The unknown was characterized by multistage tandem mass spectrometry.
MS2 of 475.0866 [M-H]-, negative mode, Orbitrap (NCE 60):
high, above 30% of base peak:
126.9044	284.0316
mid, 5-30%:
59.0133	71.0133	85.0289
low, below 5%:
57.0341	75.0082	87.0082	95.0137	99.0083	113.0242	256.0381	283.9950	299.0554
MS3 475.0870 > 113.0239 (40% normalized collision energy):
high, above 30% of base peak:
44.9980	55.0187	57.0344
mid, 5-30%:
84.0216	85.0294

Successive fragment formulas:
C22H19O12- -(C17H14O9)-> C5H5O3-
1. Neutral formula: C22H20O12
2. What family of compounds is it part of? Phenylpropanoids and polyketides > Flavonoids > Flavonoid glycosides
3. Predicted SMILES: COc1ccc(-c2cc(=O)c3c(O)cc(OC4OC(C(=O)O)C(O)C(O)C4O)cc3o2)cc1O
4. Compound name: DiosMetin 7-O-beta-D-Glucuronide
